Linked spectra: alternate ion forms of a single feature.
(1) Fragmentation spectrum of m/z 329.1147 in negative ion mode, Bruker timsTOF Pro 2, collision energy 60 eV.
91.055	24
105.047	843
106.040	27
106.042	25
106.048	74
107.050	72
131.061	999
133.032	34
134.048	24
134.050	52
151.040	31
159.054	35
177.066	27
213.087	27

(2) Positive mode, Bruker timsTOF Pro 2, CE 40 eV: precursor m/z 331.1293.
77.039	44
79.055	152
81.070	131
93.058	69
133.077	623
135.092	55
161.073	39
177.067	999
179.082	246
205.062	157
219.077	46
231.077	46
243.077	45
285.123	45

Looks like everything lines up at 330.1220 from 329.1147 as [M-H]-, 330.1220 from 331.1293 as [M+H]+ neutral.
FORMULA	C17H18N2O5
FRAGMENTS	from the [M-H]- precursor, 159.054 C9H7N2O-, 134.050 C7H6N2O-, 131.061 C8H7N2-, 107.050 C7H7O-, 105.047 C6H5N2-
NAME	6-{[4-(2-oxo-1,3-oxazolidin-3-yl)phenyl]carbamoyl}cyclohex-3-ene-1-carboxylic acid
SMILES	O=C(O)C1CC=CCC1C(=O)Nc1ccc(N2CCOC2=O)cc1
